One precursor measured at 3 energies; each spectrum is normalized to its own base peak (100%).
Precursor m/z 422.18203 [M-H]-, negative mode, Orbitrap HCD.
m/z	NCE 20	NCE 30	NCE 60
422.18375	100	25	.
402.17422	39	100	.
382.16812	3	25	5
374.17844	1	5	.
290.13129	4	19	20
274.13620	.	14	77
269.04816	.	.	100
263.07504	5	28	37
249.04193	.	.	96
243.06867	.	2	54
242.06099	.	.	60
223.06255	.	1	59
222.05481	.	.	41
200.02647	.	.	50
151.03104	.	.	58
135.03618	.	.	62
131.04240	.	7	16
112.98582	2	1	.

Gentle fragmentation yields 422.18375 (C20H23F3N5O2-) as the main ion, while stronger fragmentation makes 269.04816 (C13H6FN4O2-) the main ion.
fragments	402.17422 C20H22F2N5O2-, 382.16812 C20H21FN5O2-, 290.13129 C15H17FN3O2-, 274.13620 C15H17FN3O-, 269.04816 C13H6FN4O2-, 263.07504 C12H9F2N4O-, 243.06867 C12H8FN4O-, 151.03104 C7H4FN2O-
formula	C20H24F3N5O2
smiles	CC1CCCCN1CC(=O)Nc1ccc(F)c(NC(=O)c2cnn(C)c2C(F)F)c1
